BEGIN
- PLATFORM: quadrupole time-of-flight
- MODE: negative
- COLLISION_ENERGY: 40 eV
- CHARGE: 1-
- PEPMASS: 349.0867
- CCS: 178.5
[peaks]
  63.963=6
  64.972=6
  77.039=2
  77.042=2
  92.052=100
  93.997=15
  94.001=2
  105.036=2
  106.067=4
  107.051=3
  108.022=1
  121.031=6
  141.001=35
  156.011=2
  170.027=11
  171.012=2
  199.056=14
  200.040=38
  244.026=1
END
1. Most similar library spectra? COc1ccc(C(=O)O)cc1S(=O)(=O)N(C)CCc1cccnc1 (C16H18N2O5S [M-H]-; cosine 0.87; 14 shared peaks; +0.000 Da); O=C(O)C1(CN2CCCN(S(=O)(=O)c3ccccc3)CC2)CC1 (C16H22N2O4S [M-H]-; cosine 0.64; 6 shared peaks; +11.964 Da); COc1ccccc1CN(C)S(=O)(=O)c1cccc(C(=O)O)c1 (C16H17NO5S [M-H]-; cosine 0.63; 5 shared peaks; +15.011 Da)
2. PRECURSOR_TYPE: [M-H]-
3. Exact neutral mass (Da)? 350.0936
4. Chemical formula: C16H18N2O5S
5. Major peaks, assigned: 200.040 C8H10NO3S-, 170.027 C7H8NO2S-, 141.001 C6H5O2S-, 121.031 C7H5O2-, 93.997 CH4NO2S-, 92.052 C6H6N-, 64.972 HO2S-, 63.963 O2S-
6. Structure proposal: c1cc(OC)c(S(=O)(=O)N(C)CCc2ccccn2)cc1C(=O)O
